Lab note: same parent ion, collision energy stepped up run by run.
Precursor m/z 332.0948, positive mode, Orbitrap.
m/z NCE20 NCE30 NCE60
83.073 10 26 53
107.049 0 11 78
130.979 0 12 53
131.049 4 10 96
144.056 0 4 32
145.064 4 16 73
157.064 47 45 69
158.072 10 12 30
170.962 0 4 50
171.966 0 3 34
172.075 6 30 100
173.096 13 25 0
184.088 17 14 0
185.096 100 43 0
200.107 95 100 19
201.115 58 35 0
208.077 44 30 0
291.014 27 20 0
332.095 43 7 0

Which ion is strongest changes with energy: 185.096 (C13H13O+) at the low end, 172.075 (C11H10NO+) at the high end.
Q: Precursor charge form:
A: [M+H]+
Q: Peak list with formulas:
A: 201.115 C13H15NO+; 200.107 C13H14NO+; 185.096 C13H13O+; 184.088 C13H12O+; 173.096 C12H13O+; 172.075 C11H10NO+; 158.072 C11H10O+; 157.064 C11H9O+
Q: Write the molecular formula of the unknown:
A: C17H17NO4S
Q: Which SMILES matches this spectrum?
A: O=S(=O)(c1ccoc1)N1CCCC2(C=Cc3ccccc3O2)C1
